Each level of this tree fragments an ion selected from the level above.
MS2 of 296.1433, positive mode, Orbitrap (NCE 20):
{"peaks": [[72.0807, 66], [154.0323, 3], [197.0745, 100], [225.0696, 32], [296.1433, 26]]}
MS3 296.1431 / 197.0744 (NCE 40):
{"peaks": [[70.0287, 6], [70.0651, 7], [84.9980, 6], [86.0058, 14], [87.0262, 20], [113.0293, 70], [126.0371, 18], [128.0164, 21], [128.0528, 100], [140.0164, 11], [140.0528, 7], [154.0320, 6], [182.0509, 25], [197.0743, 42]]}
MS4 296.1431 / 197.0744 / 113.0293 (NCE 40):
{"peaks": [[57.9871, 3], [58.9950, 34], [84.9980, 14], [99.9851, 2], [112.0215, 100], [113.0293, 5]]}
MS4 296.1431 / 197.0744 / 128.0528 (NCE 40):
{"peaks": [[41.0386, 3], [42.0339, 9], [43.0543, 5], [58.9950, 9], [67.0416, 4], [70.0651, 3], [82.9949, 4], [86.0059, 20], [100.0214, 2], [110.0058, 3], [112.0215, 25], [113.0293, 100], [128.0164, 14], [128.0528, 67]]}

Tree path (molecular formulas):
C14H22N3O2S+, minus C5H9NO gives C9H13N2OS+, minus C4H6NO gives C5H7NS+
C14H22N3O2S+, minus C5H9NO gives C9H13N2OS+, minus C3H3NO gives C6H10NS+
Precursor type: [M+H]+. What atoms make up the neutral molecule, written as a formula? C14H21N3O2S. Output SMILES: CC(NC(=O)c1cnc(C(C)C)s1)C(=O)N1CCCC1.
